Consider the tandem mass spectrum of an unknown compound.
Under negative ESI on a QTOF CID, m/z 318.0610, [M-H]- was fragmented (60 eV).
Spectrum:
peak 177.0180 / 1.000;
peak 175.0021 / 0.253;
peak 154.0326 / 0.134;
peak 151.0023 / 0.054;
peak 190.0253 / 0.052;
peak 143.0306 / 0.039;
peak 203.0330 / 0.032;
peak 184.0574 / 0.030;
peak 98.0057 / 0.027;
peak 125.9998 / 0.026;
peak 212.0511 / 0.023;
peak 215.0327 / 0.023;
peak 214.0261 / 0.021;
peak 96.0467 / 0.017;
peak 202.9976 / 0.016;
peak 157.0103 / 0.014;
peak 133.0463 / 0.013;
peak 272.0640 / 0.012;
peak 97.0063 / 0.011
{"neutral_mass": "319.0678", "precursor_ion": "C16H13FNO3S-", "fragments": "177.0180 C10H6FS-, 175.0021 C10H4FS-, 154.0326 C7H8NOS-", "formula": "C16H14FNO3S", "rdbe": "10", "groups": "carboxylic acid; amide; benzene ring; pyrrolidine; thiophene; aryl fluoride", "smiles": "O=C(O)C1CCCN1C(=O)c1ccc(-c2cccc(F)c2)s1"}
